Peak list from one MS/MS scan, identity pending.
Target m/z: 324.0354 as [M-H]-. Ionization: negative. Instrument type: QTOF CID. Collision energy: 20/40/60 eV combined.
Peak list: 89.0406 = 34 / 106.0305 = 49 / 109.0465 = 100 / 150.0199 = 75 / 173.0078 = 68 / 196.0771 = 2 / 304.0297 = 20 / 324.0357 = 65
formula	C14H12FNO5S
groups	carboxylic acid; phenol; aniline nitrogen; sulfonamide; benzene ring; aryl fluoride
smiles	Cc1cccc(F)c1S(=O)(=O)Nc1ccc(C(=O)O)cc1O
